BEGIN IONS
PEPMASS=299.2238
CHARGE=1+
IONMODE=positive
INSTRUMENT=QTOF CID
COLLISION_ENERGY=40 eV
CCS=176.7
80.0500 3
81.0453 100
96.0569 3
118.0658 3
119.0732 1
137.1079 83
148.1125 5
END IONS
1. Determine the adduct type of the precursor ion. [M+H]+
2. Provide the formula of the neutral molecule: C18H26N4
3. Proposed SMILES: CC(C)Cn1cc(CN2CC(C)CC2c2cccnc2)cn1
